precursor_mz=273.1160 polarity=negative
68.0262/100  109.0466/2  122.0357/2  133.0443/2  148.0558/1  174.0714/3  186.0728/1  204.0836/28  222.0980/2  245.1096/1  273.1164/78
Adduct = [M-H]-
Candidate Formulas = C6H17ClF2N8 (0.0 ppm), C14H15FN4O (+1.0 ppm), C9H21F2N2O3P (-9.2 ppm); 22 CHNOPSFCl formulas within 10 ppm
Formula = C14H15FN4O
Fragments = 204.0836 C12H11FNO-; 68.0262 C2H2N3-
Smiles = c1ccc(F)cc1C1CC1NC(=O)CCn1ccnn1
Instrument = Bruker timsTOF Pro 2
Collision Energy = 20 eV
Ccs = 166.8
